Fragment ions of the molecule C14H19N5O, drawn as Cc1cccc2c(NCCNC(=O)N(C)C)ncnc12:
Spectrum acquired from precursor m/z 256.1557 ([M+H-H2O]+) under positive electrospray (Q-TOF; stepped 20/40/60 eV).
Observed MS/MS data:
80.0507 4
94.0660 7
106.0646 7
107.0629 9
119.0612 4
121.0770 15
146.0726 10 <C8H8N3+>
147.0919 16
148.0884 9
174.1034 84 <C10H12N3+>
256.1563 100 <C14H18N5+>
